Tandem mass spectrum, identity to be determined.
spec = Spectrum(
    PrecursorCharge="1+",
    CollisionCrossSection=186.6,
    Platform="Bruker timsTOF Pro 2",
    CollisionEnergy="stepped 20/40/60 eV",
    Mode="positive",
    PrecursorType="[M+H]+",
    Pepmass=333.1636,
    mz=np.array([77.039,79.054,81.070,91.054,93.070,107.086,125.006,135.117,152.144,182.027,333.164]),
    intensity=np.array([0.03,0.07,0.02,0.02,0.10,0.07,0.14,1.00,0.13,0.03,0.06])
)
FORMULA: C18H24N2O2S
SMILES: Cc1ccc(C(=O)NCC(=O)NC23CC4CC(CC(C4)C2)C3)s1
